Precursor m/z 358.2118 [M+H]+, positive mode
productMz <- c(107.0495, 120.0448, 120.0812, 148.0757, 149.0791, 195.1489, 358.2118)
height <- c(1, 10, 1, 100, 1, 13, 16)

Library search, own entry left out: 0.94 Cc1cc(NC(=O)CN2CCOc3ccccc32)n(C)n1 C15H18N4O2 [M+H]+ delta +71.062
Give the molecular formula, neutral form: C20H27N3O3
Determine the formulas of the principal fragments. 195.1489 C11H19N2O+; 148.0757 C9H10NO+; 120.0448 C7H6NO+
Annotated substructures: amide; aniline nitrogen; benzene ring; piperidine; pyrrolidine
Annotation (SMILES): C1CC(C(=O)N2CCCC2)CCN1C(=O)CN1CCOc2ccccc21
Which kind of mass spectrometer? Orbitrap ID-X
CE: stepped or merged NCE 20/30/60
